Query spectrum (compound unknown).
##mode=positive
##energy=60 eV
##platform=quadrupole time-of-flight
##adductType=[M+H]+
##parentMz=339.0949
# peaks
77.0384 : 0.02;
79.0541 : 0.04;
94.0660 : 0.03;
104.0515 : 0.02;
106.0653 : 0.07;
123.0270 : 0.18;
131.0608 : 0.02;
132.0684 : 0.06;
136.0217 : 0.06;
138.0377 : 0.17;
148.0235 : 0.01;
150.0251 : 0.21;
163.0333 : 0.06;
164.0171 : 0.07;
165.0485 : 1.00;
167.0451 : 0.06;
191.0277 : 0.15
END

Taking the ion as [M+H]+, the neutral mass is 339.0949 - 1.0073 = 338.0876 Da.
Taking C14H18N4O2S2 from the 101 candidates at 10 ppm (+1.5 ppm error, RDBE 8).
Fragment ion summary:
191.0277 C9H7N2OS+, loss of C5H12N2OS
165.0485 C8H9N2S+, loss of C6H10N2O2S
163.0333 C8H7N2S+, loss of C6H12N2O2S
150.0251 C7H6N2S+, loss of C7H13N2O2S
136.0217 C7H6NS+, loss of C7H13N3O2S
Conclusion: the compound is CSCCC(NC(N)=O)C(=O)Nc1nc2c(C)cccc2s1, formula C14H18N4O2S2.
